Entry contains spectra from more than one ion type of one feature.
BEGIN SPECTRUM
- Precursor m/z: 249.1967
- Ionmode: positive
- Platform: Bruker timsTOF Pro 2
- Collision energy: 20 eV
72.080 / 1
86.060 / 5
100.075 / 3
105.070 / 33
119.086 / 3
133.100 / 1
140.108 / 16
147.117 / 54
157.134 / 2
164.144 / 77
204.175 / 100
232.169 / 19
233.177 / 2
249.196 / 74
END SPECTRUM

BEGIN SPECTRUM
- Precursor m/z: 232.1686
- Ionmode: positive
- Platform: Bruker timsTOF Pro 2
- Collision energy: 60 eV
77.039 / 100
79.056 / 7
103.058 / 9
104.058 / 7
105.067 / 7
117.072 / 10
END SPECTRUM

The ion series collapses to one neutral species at 248.1894 from 249.1967 as [M+H]+, 248.1879 from 232.1686 as [M+H-NH3]+.
formula	C15H24N2O
fragments	from the [M+H-NH3]+ precursor, 117.072 C9H9+, 79.056 C6H7+, 77.039 C6H5+
smiles	Cc1ccccc1C(C)(C)CNC(=O)C(C)(C)N
